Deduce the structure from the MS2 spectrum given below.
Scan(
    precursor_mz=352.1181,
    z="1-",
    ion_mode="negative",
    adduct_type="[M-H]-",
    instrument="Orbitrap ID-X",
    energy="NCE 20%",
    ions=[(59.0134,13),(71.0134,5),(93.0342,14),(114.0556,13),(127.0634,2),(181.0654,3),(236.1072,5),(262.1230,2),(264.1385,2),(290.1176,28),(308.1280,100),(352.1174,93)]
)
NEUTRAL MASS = 353.1263
PRECURSOR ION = C20H18NO5-
FRAGMENTS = 308.1280 C19H18NO3-, 290.1176 C19H16NO2-, 236.1072 C16H14NO-, 181.0654 C13H9O-, 114.0556 C5H8NO2-, 93.0342 C6H5O-, 71.0134 C3H3O2-, 59.0134 C2H3O2-
NEUTRAL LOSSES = CO2 (carbon dioxide) to 308.1280
DIAGNOSTIC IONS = 59.0134 = acetate or sugar cross-ring ion
FORMULA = C20H19NO5
RDBE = 12
CLASS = 1-benzopyrans
GROUPS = carboxylic acid; primary amine; benzene ring
SMILES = NC(CC1c2ccccc2Oc2ccccc21)(C(=O)O)C1CC1C(=O)O
